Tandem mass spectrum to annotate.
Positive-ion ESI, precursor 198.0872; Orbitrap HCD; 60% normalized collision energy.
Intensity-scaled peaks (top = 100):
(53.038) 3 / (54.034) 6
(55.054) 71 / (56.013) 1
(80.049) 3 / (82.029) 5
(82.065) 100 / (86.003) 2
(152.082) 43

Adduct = [M+H]+
Neutral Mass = 197.0800
Fragments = 152.082 C7H10N3O+; 55.054 C4H7+; 53.038 C4H5+
Neutral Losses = CH2O2 (formic acid (or H2O + CO)) to 152.082
Formula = C8H11N3O3
Smiles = O=C(O)Cn1nc2n(c1=O)CCCC2
Name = 2-{3-oxo-2H,3H,5H,6H,7H,8H-[1,2,4]triazolo[4,3-a]pyridin-2-yl}acetic acid
